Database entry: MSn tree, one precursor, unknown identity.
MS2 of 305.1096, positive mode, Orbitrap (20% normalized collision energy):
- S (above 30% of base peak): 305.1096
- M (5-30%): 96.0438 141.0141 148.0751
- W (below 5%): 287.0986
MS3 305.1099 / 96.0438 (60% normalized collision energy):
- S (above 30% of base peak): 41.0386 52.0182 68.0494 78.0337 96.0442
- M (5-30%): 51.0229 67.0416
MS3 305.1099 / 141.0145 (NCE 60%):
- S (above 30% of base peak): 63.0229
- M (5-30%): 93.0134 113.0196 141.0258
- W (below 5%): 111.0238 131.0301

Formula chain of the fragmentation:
C16H15F2N2O2+, minus C11H9F2NO gives C5H6NO+
C16H15F2N2O2+, minus C9H12N2O gives C7H3F2O+
{"adduct": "[M+H]+", "formula": "C16H14F2N2O2", "smiles": "c1ccc(F)c(C(=O)N2CC(COc3cccnc3)C2)c1F"}
